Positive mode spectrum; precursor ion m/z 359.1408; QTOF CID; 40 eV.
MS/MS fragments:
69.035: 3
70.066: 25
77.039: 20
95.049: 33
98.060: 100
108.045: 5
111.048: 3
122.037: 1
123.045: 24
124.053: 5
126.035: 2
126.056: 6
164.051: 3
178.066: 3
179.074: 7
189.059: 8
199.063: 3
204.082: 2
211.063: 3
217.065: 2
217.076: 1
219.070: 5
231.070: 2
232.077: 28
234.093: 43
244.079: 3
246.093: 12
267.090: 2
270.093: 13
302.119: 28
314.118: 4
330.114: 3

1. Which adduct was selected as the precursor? [M+H]+
2. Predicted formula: C19H19FN2O4
3. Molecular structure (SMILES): COc1ccccc1Oc1ccc(NC(=O)C2CCC(=O)NC2)cc1F
